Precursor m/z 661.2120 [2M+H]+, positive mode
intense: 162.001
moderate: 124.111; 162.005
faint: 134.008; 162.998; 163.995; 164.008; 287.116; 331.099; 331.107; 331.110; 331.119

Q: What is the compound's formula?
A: C17H18N2O3S
Q: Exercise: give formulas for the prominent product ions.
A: 162.001 C8H4NOS+; 124.111 C8H14N+
Q: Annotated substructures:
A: carboxylic acid; amide; benzene ring; pyrrolidine; thiazole
Q: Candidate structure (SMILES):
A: O=C(O)C1CC2CCCCC2N1C(=O)c1ccc2ncsc2c1
Q: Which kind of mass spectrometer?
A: Bruker timsTOF Pro 2
Q: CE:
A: 60 eV
Q: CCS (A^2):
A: 250.1
